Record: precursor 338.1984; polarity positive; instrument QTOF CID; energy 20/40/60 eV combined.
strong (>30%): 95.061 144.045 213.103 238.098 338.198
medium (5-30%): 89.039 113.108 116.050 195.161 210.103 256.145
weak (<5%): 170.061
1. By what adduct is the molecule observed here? [M+H]+
2. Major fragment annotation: 256.145 C15H18N3O+; 213.103 C13H13N2O+; 144.045 C9H6NO+; 113.108 C6H13N2+; 95.061 C5H7N2+
3. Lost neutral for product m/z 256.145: C4H6N2
4. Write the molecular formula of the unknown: C19H23N5O
5. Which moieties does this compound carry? amide, tertiary amine, benzene ring, indole, imidazole
6. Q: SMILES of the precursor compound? Cn1ccnc1CN1CCCN(C(=O)c2cc3ccccc3[nH]2)CC1
7. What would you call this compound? 2-{4-[(1-methyl-1H-imidazol-2-yl)methyl]-1,4-diazepane-1-carbonyl}-1H-indole
